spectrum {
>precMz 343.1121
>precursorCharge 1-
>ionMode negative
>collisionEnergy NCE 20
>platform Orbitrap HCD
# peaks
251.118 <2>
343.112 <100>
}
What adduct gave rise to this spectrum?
[M-H]-
Neutral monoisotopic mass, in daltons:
344.1195
Which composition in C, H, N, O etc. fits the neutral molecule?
C18H20N2O3S
Inferred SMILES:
c1(NS(=O)(=O)CC)ccc2c(c1)CN(C(=O)c1ccccc1)CC2
